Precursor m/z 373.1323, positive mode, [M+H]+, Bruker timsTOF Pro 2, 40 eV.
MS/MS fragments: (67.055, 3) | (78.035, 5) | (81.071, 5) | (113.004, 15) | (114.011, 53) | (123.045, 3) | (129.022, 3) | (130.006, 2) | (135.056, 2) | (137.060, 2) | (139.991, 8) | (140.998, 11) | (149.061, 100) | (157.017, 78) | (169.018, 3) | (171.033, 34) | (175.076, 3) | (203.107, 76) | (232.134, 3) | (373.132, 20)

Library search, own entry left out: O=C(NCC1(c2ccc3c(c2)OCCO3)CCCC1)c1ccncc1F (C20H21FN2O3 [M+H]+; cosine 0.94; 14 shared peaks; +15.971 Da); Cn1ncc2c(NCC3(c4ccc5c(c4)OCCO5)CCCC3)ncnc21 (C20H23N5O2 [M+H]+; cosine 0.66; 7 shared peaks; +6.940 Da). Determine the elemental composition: C20H21ClN2O3. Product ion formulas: 203.107 C13H15O2+; 171.033 C7H8ClN2O+; 157.017 C6H6ClN2O+; 149.061 C9H9O2+; 139.991 C6H3ClNO+; 114.011 C5H5ClN+; 81.071 C6H9+; 78.035 C5H4N+. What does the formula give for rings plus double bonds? 11. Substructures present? amide; benzene ring; pyridine; aryl chloride. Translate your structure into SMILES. O=C(NCC1(c2ccc3c(c2)OCCO3)CCCC1)c1ccncc1Cl.
